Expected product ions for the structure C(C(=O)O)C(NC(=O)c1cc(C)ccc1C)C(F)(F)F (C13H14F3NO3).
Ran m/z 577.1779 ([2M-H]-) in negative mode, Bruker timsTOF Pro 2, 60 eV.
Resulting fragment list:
+++ (>30%): 148.077; 224.089
++ (5-30%): 130.066; 156.080; 184.077; 204.083
+ (<5%): 95.012; 139.001
